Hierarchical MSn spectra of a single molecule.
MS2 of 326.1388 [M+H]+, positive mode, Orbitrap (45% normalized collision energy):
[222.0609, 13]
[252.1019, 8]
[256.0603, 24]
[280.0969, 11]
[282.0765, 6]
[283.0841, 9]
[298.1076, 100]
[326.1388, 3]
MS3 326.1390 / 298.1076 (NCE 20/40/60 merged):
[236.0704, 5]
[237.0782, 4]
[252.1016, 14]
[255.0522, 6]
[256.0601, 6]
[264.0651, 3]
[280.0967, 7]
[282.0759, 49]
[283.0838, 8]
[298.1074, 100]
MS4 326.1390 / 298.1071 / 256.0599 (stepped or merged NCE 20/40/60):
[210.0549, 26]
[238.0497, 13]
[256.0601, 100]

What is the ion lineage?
C19H20NO4+, minus C2H4 gives C17H16NO4+, minus C3H6 gives C14H10NO4+
Q: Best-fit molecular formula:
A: C19H19NO4
Q: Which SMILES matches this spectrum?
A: c1(=O)c2cc(C(C)C)ccc2oc2nc(C)c(C(=O)OCC)cc12
